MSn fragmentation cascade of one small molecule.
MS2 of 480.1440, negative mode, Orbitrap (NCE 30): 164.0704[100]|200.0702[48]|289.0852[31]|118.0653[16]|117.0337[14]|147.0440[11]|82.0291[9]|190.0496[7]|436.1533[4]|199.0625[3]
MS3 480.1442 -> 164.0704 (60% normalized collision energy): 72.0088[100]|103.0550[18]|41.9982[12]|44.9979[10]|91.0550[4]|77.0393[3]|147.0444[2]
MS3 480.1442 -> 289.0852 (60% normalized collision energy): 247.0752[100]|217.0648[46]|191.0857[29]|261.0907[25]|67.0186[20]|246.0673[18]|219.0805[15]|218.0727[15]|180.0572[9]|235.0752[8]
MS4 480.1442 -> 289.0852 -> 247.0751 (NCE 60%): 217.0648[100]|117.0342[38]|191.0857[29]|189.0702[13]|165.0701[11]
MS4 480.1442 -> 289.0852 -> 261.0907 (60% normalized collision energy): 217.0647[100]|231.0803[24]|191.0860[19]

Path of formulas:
C29H22NO6- -(C20H12O4)-> C9H10NO2-
C29H22NO6- -(C10H9NO3)-> C19H13O3- -(C2H2O)-> C17H11O2-
C29H22NO6- -(C10H9NO3)-> C19H13O3- -(CO)-> C18H13O2-
1. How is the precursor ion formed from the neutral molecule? [M-H]-
2. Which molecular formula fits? C29H23NO6
3. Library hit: EiM07-29223
4. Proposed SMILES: Cc1c(CC(=O)NC(Cc2ccccc2)C(=O)O)c(=O)oc2cc3occ(-c4ccccc4)c3cc12
